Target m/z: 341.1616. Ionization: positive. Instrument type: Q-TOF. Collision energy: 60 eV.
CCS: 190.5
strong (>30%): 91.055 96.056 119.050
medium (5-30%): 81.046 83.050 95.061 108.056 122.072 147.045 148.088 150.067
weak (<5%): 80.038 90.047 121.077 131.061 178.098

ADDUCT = [M+H]+
PRECURSOR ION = C18H21N4O3+
FRAGMENTS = 119.050 C8H7O+; 96.056 C4H6N3+; 91.055 C7H7+
FORMULA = C18H20N4O3
RDBE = 11
GROUPS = amide, benzene ring, pyrimidine
SMILES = O=C(NC1CCOCC1Nc1ccncn1)c1ccc2c(c1)COC2
